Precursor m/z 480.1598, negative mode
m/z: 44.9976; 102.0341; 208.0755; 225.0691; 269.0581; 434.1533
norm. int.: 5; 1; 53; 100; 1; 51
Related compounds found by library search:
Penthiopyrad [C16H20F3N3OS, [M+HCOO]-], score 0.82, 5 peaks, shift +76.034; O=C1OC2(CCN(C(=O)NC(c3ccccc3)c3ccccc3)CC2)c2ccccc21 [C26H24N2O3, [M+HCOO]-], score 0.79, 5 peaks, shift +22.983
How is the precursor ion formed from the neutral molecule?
[M+HCOO]-
Which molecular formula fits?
C24H25N3O3S
What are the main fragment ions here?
434.1533 C24H24N3O3S-
Substructure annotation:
aniline nitrogen, sulfonamide, urea, benzene ring
Structure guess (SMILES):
Cc1ccc(N2CCCS2(=O)=O)cc1NC(=O)NC(c1ccccc1)c1ccccc1
MS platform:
Orbitrap ID-X
Collision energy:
NCE 20%
